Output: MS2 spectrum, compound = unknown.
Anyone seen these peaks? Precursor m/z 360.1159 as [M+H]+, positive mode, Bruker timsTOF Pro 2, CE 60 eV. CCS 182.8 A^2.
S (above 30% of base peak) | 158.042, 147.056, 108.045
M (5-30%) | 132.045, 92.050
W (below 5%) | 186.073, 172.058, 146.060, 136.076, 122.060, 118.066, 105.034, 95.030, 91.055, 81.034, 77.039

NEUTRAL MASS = 359.1081
PRECURSOR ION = C18H16F2N3O3+
FRAGMENTS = 186.073 C9H10F2NO+, 158.042 C7H6F2NO+
DIAGNOSTIC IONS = 77.039 = phenyl
FORMULA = C18H15F2N3O3
RDBE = 12
GROUPS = amide; benzene ring
SMILES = N(C(=O)CCn1ncc(=O)c2ccccc21)c1ccc(OC(F)F)cc1
